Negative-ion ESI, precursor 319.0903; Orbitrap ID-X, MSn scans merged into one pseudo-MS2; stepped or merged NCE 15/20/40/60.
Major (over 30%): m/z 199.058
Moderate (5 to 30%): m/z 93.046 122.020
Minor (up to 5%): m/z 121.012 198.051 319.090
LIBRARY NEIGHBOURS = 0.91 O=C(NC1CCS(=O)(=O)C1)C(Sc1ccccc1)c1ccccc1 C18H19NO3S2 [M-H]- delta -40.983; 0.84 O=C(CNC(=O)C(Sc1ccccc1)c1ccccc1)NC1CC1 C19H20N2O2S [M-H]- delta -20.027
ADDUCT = [M-H]-
NEUTRAL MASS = 320.0983
FORMULA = C19H16N2OS
FRAGMENTS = 199.058 C13H11S-, 122.020 C7H6S-, 93.046 C5H5N2-
SMILES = O=C(Nc1ccncc1)C(Sc1ccccc1)c1ccccc1
